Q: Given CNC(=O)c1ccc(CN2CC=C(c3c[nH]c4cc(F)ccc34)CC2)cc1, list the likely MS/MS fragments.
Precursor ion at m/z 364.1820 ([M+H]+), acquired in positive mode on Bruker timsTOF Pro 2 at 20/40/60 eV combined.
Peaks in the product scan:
107.0502;2(C7H7O+) 118.0422;2 120.0819;72 148.0768;100(C9H10NO+) 177.1036;74(C10H13N2O+) 188.0879;6(C12H11FN+)
